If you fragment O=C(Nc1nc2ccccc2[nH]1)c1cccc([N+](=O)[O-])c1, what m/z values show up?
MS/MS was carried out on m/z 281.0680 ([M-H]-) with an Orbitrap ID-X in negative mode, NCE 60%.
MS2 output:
BEGIN PEAKS
158.036 100% C8H4N3O-
45.993 7% NO2-
END PEAKS
